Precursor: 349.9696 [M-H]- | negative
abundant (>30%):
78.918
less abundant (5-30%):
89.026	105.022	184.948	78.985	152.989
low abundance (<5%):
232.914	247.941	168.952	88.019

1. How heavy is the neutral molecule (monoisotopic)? 350.9776
2. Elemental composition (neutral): C11H14BrNO5S
3. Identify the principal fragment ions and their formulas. 247.941 C7H7BrNO2S-, 89.026 C3H5O3-, 78.985 CH3O2S-, 78.918 Br-
4. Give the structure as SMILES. CC(O)(CNc1c(Br)cccc1S(C)(=O)=O)C(=O)O
5. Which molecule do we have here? 3-[(2-bromo-6-methanesulfonylphenyl)amino]-2-hydroxy-2-methylpropanoic acid
6. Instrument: Bruker timsTOF Pro 2
7. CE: 60 eV
8. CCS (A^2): 173.4
